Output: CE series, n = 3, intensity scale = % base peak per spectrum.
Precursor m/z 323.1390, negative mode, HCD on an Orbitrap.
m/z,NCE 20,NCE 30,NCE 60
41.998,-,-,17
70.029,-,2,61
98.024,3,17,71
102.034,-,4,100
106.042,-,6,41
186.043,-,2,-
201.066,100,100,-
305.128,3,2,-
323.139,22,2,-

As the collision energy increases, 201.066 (C11H9N2O2-) gives way to 102.034 (C7H4N-) as the dominant ion.
ADDUCT	[M-H]-
FRAGMENTS	201.066 C11H9N2O2-; 106.042 C7H6O-; 102.034 C7H4N-; 98.024 C4H4NO2-; 70.029 C3H4NO-; 41.998 CNO-
FORMULA	C19H20N2O3
SMILES	COc1ccc(CC(C)(O)CNC(=O)c2cccc(C#N)c2)cc1
